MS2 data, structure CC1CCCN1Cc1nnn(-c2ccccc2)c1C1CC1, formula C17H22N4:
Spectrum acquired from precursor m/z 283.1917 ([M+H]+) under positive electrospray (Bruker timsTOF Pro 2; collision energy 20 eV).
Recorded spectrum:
98.097 12 C6H12N+
104.050 5
128.063 4
143.086 6
144.082 6
154.067 6
155.073 19
168.082 16
169.089 18
170.097 100
255.186 21
283.192 41 C17H23N4+
